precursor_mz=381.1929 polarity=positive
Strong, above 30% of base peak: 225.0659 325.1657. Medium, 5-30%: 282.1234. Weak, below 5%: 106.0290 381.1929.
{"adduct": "[M+H]+", "candidate_formulas": "C16H27F3N4OS (-0.4 ppm), C12H26FN8O3P (+1.8 ppm), C21H24N4O3 (+2.1 ppm); 35 CHNOPSFCl formulas within 5 ppm", "formula": "C21H24N4O3", "smiles": "CCC(=O)N1CCCN(C(=O)c2cccc(NC(=O)c3cccnc3)c2)CC1", "instrument": "Orbitrap ID-X", "collision_energy": "NCE 30"}
